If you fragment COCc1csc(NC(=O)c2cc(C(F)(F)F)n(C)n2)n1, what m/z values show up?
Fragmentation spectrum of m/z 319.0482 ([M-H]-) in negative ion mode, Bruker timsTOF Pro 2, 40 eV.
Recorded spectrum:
strong (>30%): 217.0350 | medium (5-30%): 79.0301 / 149.0334 | weak (<5%): 129.0278 / 319.0479
